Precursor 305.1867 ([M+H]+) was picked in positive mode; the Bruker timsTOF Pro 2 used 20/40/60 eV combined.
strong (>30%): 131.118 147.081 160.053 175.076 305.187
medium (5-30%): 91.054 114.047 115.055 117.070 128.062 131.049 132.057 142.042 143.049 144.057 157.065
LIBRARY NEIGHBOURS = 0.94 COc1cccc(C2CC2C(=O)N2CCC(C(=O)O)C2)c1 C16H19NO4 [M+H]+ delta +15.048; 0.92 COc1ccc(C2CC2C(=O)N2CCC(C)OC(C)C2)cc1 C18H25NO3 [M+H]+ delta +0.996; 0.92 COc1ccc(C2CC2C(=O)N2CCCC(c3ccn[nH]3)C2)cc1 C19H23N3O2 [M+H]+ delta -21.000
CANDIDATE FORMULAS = C14H25FN2O4 (-1.4 ppm), C17H24N2O3 (+2.4 ppm), C12H25ClN6O (+5.2 ppm), C17H27ClF2 (+8.2 ppm); 15 CHNOPSFCl formulas within 10 ppm
FORMULA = C17H24N2O3
FRAGMENTS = 175.076 C11H11O2+, 160.053 C10H8O2+, 131.118 C6H15N2O+
DIAGNOSTIC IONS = 91.054 = benzyl/tropylium
SMILES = COc1ccc(C2CC2C(=O)N2CCN(CCO)CC2)cc1
